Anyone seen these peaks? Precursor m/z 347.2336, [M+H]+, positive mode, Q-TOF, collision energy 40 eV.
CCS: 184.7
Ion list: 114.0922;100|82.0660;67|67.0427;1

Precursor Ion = C20H31N2O3+
Fragments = 114.0922 C6H12NO+; 82.0660 C5H8N+
Formula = C20H30N2O3
Rdbe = 7
Groups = amide, alcohol, methoxy, tertiary amine, benzene ring, piperidine, pyrrolidine
Smiles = COC1CC(C(=O)N2CCC(CO)(Cc3ccccc3)CC2)N(C)C1
